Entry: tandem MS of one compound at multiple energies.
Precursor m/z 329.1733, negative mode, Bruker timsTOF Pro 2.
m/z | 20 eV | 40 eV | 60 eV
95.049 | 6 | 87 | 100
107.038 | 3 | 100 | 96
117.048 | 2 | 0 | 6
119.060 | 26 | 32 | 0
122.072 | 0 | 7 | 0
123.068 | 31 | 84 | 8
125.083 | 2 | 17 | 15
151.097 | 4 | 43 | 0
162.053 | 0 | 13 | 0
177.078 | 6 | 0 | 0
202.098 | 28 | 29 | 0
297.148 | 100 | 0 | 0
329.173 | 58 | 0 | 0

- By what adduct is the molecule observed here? [M-H]-
- Assign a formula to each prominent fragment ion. 297.148 C15H17N6O-; 202.098 C11H12N3O-; 125.083 C5H9N4-; 123.068 C5H7N4-; 119.060 C7H7N2-; 107.038 C4H3N4-
- Elemental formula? C16H22N6O2
- What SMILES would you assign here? COc1ncccc1CCNC(=O)C1Cn2c(C)nnc2CN1C
